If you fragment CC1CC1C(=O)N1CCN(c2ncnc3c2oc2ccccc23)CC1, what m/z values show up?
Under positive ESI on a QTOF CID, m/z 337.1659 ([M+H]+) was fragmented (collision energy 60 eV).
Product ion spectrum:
strong (>30%): 122.0605 158.0574 184.0637 185.0715 186.0681 212.0824
medium (5-30%): 79.0544 81.0700 83.0493 130.0656 132.0450 144.0445 159.0569 168.0453 169.0405 170.0478 171.0558 198.0669
CCS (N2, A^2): 185.1
